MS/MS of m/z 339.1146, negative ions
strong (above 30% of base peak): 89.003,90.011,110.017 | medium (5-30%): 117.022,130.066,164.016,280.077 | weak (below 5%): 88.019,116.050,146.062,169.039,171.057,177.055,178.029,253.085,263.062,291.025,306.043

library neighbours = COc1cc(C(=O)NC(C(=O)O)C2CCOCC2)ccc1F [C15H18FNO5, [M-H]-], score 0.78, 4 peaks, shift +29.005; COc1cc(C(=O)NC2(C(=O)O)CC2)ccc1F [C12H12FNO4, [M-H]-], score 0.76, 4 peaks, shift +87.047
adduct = [M-H]-
formula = C19H17FN2O3
precursor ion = C19H16FN2O3-
fragments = 280.077 C17H11FNO2-; 169.039 C10H5N2O-; 164.016 C8H3FNO2-; 130.066 C9H8N-; 117.022 C7H3NO-; 110.017 C6H3FO-; 90.011 C6H2O-; 89.003 C6HO-
smiles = COc1cc(C(=O)NCc2cc3ccccc3n(C)c2=O)ccc1F
instrument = Bruker timsTOF Pro 2
collision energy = 60 eV
ccs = 187.0
